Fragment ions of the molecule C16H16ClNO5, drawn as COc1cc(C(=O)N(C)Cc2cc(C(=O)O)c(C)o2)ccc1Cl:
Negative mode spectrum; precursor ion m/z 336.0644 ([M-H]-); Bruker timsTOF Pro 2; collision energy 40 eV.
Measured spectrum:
strong (>30%): 141.0115 [C7H6ClO-] 198.0332 [C9H9ClNO2-] 223.0040 224.0125
medium (5-30%): 93.0346 [C6H5O-] 108.0455 [C6H6NO-] 161.0492 [C9H7NO2-] 179.9856 [C8H3ClNO2-] 184.0176 [C8H7ClNO2-] 195.0080 197.0248 207.9806 238.0281
weak (<5%): 79.0198 [C5H3O-] 91.0180 [C6H3O-] 125.9890 [C6H3ClO-] 159.0329 [C9H5NO2-] 187.0282
